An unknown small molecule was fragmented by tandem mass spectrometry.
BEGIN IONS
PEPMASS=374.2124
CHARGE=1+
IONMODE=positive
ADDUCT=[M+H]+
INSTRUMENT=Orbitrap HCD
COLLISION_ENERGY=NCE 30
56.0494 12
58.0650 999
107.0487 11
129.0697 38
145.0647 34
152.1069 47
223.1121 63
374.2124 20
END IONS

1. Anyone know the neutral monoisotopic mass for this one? 373.2042
2. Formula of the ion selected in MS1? C25H28NO2+
3. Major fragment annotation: 223.1121 C16H15O+; 152.1069 C9H14NO+; 145.0647 C10H9O+; 129.0697 C10H9+; 58.0650 C3H8N+
4. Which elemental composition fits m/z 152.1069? C9H14NO+
5. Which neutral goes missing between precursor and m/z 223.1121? C9H13NO
6. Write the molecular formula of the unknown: C25H27NO2
7. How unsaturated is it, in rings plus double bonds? 13
8. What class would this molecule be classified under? Phenylpropanoids and polyketides / Stilbenes
9. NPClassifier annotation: Shikimates and Phenylpropanoids / Flavonoids / Chalcones
10. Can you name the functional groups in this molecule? phenol; secondary amine; benzene ring
11. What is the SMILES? CCC(=C(c1ccc(O)cc1)c1ccc(OCCNC)cc1)c1ccccc1
12. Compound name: Endoxifen
13. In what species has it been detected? Homo sapiens
